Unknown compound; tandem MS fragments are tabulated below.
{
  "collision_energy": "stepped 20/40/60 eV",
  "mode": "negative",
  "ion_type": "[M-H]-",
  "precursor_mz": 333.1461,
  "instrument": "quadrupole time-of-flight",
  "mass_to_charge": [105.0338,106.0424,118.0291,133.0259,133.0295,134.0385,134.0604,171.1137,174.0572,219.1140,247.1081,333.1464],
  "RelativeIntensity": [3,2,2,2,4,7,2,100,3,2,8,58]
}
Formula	C17H22N2O5
Name	3-{4-[2-(1,3-dioxaindan-5-yl)acetyl]piperazin-1-yl}butanoic acid
Smiles	CC(CC(=O)O)N1CCN(C(=O)Cc2ccc3c(c2)OCO3)CC1
